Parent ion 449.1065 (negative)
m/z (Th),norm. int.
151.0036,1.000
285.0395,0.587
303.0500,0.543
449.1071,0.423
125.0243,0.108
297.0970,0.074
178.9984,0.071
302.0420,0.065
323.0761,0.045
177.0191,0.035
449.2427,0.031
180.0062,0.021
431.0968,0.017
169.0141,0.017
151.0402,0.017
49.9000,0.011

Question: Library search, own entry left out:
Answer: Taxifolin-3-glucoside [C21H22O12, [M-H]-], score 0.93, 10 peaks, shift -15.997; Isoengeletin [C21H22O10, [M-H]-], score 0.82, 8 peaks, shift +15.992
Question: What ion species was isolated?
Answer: [M-H]-
Question: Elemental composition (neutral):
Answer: C21H22O11
Question: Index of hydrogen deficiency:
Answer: 11
Question: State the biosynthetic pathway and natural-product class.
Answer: Shikimates and Phenylpropanoids; Flavonoids
Question: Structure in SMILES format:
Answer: CC1OC(OC2C(=O)c3c(O)cc(O)cc3OC2c2ccc(O)c(O)c2)C(O)C(O)C1O
Question: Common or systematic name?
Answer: Astilbin
Question: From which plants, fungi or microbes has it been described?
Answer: Smilax glabra, Vitis vinifera, Hypericum perforatum, Engelhardia roxburghiana and 18 more
Question: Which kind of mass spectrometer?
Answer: Orbitrap ID-X
Question: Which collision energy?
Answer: NCE 20%
